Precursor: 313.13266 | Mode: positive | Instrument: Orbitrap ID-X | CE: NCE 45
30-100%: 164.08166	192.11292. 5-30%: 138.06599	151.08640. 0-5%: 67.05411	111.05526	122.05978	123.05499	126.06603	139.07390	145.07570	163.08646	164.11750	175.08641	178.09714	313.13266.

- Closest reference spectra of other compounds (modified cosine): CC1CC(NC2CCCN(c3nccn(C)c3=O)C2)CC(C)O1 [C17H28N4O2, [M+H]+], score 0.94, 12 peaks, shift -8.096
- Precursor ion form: [M+H]+
- Which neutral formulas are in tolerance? C13H20N4O3S (-0.7 ppm), C14H26Cl2O3 (-1.7 ppm), C10H18F2N4O5 (+2.7 ppm), C14H21N2O4P (+4.8 ppm), C13H23ClF2N2S (+4.9 ppm); 20 CHNOPSFCl formulas within 5 ppm
- Anyone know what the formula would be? C13H20N4O3S
- Candidate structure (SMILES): Cn1ccnc(N2CCCC(NS(=O)(=O)C3CC3)C2)c1=O
- Name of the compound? N-[1-(4-methyl-3-oxo-3,4-dihydropyrazin-2-yl)piperidin-3-yl]cyclopropanesulfonamide
